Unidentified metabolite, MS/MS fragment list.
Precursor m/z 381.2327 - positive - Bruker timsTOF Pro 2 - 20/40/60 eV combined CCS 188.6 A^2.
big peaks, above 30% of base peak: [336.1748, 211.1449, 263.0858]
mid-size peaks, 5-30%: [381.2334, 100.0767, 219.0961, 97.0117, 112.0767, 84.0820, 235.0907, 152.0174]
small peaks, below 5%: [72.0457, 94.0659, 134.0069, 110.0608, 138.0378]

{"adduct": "[M+H]+", "formula": "C19H32N4O2S", "smiles": "CCN(CC)C(=O)N1CCCC(C(=O)NCC(c2cccs2)N(C)C)C1", "name": "N3-[2-(dimethylamino)-2-(thiophen-2-yl)ethyl]-N1,N1-diethylpiperidine-1,3-dicarboxamide"}
